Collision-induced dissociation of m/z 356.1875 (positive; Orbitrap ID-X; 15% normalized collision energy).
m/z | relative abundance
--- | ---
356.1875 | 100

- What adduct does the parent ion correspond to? [M+H]+
- Candidate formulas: C12H30N5O3PS (-1.3 ppm), C19H22FN5O (-1.7 ppm), C11H24ClF2N9 (-2.5 ppm), C14H31ClN3O3P (+3.0 ppm); 22 CHNOPSFCl formulas within 5 ppm
- Elemental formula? C19H22FN5O
